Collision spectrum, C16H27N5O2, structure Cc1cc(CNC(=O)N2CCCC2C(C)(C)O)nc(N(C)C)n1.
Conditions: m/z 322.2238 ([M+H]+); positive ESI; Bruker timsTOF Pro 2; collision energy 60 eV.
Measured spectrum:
# large, above 30% of base peak
150.1031
# medium, 5-30%
71.0611, 80.0502, 82.0657, 84.0811, 94.0656, 95.0860, 96.0812, 97.0889, 107.0612, 109.0765, 110.0971, 112.1129, 121.0764, 123.0922, 193.1091
